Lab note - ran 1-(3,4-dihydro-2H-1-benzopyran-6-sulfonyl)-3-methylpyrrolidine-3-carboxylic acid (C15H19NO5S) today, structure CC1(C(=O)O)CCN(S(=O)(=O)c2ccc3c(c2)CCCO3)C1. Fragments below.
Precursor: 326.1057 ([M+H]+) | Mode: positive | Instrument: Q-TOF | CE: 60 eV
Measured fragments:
(77.039;813); (79.055;760); (82.065;77); (84.080;40); (91.055;79); (93.070;32); (103.054;525); (105.034;454); (105.070;999); (107.050;28); (115.055;91); (118.041;27); (121.065;69); (133.065;307); (149.060;175)
